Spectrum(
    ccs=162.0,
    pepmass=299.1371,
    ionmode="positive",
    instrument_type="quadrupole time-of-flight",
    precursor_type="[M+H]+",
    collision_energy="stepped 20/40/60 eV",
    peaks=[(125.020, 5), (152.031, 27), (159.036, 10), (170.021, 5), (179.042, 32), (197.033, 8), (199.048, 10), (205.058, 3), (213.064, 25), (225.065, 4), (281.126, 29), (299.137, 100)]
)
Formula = C15H17F3N2O
Smiles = CC1(CO)CCN(c2cc(C#N)ccc2C(F)(F)F)CC1
